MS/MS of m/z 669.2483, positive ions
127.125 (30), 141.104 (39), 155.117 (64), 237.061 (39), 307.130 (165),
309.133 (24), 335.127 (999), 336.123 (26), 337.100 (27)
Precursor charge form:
[2M+H]+
Proposed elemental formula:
C16H19ClN4O2
Formula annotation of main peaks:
335.127 C16H20ClN4O2+, 155.117 C8H15N2O+, 141.104 C7H13N2O+
Molecular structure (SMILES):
CC(C)N1CCN(Cc2nc3ccc(Cl)cc3c(=O)[nH]2)CC1=O
Instrument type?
Bruker timsTOF Pro 2
CE:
20/40/60 eV combined
Collision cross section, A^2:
236.7
